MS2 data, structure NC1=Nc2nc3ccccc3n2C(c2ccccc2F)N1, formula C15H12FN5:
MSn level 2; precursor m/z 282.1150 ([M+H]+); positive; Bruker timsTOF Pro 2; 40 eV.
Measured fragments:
* 92.050:3%
* 97.045:4% "C6H6F+"
* 118.052:3%
* 124.056:28% "C7H7FN+"
* 132.056:5%
* 134.071:7%
* 144.056:3% "C8H6N3+"
* 159.067:100% "C8H7N4+"
* 223.067:2% "C14H8FN2+"
* 224.074:6% "C14H9FN2+"
* 238.077:4% "C14H9FN3+"
* 245.082:10% "C15H9N4+"
* 264.081:6% "C15H9FN4+"
* 265.088:11% "C15H10FN4+"
CCS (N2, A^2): 158.5
